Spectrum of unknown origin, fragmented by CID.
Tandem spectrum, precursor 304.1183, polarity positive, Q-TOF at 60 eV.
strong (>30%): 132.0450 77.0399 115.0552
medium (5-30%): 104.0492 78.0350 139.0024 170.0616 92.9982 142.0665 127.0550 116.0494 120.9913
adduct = [M+H]+
formula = C16H17NO5
smiles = CC(C)OCc1cccc(NC(=O)c2cc(C(=O)O)co2)c1
name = 5-({3-[(propan-2-yloxy)methyl]phenyl}carbamoyl)furan-3-carboxylic acid
